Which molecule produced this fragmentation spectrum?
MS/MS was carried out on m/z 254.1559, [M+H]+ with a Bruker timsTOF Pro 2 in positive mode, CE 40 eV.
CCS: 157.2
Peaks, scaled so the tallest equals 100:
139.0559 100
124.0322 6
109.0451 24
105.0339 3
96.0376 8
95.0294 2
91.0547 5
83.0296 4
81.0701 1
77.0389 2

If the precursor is [M+H]+, then M = 254.1559 - 1.0073 = 253.1486 Da.
Candidates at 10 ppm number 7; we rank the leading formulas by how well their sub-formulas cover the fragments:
C14H20FNO2 +3.2 ppm, 100%
C17H19NO +7.7 ppm, 76%
C7H17F2N7O +9.3 ppm, 74%
C9H21ClFN5 +6.6 ppm, 70%
C7H20FN7S +0.5 ppm, 67%
The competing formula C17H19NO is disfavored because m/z 109.0451, explained by C14H20FNO2 as C7H6F+, is not a subformula ion of it.
The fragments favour C14H20FNO2 (+3.2 ppm; RDBE 5).
Assign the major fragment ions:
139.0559 C8H8FO+, loss of C6H13NO
124.0322 C7H5FO+, loss of C7H16NO
109.0451 C7H6F+, loss of C7H15NO2; fluorobenzyl
96.0376 C6H5F+, loss of C8H16NO2
91.0547 C7H7+, loss of C7H14FNO2; benzyl/tropylium
Substructures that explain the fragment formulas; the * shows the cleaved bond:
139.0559 *Cc1cccc(OC)c1F
124.0322 *c1cccc(OC)c1F
109.0451 *Cc1cccc(*)c1F
96.0376 *c1cccc(*)c1F
The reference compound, C1CCC(NCc2cccc(OC)c2F)C(O)C1, has the formula C14H20FNO2.
